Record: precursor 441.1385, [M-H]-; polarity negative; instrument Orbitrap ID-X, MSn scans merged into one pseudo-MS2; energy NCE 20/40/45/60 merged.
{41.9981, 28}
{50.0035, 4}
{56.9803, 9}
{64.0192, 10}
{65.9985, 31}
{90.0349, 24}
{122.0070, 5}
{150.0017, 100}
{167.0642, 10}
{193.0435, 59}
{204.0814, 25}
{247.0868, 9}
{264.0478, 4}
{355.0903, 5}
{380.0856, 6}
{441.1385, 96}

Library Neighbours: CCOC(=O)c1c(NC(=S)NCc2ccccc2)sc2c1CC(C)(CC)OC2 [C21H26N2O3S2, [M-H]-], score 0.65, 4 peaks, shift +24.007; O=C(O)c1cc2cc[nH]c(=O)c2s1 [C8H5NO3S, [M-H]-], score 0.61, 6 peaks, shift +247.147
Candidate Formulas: C13H23FN6O10 (-0.4 ppm), C12H24ClF5N8S (+1.0 ppm), C25H22N4O2S (-1.3 ppm), C13H30F3N4O3PS2 (+2.0 ppm), C20H25F3N4S2 (-3.4 ppm); 127 CHNOPSFCl formulas within 5 ppm
Formula: C25H22N4O2S
Fragments: 247.0868 C16H11N2O-, 193.0435 C9H9N2OS-, 167.0642 C8H11N2S-, 150.0017 C7H4NOS-, 41.9981 CNO-
Smiles: CN1CCc2c(sc(NC(=O)c3cc(-c4ccccc4)nc4ccccc34)c2C(N)=O)C1
